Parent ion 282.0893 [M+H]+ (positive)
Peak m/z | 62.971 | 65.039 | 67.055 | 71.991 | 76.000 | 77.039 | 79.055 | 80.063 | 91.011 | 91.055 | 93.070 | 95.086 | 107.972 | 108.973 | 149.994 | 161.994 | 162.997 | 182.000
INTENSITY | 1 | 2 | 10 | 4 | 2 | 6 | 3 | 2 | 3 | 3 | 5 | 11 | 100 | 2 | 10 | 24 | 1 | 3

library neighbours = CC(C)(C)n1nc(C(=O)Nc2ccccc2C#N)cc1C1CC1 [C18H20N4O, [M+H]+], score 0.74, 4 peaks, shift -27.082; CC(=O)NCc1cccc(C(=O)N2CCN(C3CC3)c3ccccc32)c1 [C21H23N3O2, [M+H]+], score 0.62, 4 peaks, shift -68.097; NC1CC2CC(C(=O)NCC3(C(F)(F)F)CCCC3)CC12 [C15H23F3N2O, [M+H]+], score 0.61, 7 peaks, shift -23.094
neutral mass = 281.0810
formula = C10H14F3N3OS
rdbe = 4
smiles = OC1CCCCC1CNc1nc(C(F)(F)F)ns1
instrument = Bruker timsTOF Pro 2
collision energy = 60 eV
ccs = 156.4
